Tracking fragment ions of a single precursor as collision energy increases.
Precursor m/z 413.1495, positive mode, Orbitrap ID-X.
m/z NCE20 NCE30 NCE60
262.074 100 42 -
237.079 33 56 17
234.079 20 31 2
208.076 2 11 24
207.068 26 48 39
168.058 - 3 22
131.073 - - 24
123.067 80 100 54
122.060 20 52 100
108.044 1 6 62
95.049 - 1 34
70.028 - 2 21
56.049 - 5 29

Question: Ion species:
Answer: [M+H]+
Question: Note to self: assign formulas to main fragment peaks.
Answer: 237.079 C12H14ClN2O+; 207.068 C11H12ClN2+; 168.058 C9H11ClN+; 131.073 C9H9N+; 95.049 C6H7O+; 70.028 C3H4NO+; 56.049 C3H6N+
Question: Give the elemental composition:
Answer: C20H21ClN6O2
Question: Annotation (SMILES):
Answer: COc1ccc(-n2nnc(C(=O)N3CCN(c4cc(Cl)ccc4C)CC3)n2)cc1
